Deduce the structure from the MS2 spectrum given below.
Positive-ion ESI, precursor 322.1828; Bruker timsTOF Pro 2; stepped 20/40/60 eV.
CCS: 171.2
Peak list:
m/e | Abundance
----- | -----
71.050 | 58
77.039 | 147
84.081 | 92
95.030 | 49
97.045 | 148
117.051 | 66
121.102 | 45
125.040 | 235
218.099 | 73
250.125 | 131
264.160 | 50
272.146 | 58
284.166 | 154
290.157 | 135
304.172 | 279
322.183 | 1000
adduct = [M+H]+
formula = C15H25F2NO4
smiles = COCC1CN(C(=O)C(F)(F)C2(O)CCCC2)CC(C)(C)O1
